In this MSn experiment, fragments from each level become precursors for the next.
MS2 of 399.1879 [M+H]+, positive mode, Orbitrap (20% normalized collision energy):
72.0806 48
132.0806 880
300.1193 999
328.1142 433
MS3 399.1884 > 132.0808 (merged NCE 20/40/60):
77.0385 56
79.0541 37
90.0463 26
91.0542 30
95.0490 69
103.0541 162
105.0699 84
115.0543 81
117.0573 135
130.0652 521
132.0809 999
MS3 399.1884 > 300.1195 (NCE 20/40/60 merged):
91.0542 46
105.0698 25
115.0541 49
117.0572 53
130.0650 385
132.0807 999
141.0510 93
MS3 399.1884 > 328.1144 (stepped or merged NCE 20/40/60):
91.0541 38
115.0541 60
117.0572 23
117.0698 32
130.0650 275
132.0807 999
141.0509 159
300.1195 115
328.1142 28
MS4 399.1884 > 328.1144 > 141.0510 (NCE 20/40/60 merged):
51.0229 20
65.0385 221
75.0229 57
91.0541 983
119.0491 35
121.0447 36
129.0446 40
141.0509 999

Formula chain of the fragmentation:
C23H25F2N2O2+ -(C14H15F2NO2)-> C9H10N+
C23H25F2N2O2+ -(C5H9NO)-> C18H16F2NO+
C23H25F2N2O2+ -(C4H9N)-> C19H16F2NO2+ -(C11H9NO2)-> C8H7F2+
{"formula": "C23H24F2N2O2", "smiles": "O=C(C1Cc2ccccc2CN1C(=O)Cc1ccc(C(F)F)cc1)N1CCCC1"}
